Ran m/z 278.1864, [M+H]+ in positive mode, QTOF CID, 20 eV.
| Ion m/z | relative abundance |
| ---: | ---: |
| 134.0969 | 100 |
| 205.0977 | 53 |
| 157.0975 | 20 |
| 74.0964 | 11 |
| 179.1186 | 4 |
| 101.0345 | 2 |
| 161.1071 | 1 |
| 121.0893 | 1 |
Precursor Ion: C15H24N3O2+
Formula: C15H23N3O2
Smiles: Cc1ccc(NCC(=O)NC(=O)NCC(C)C)c(C)c1
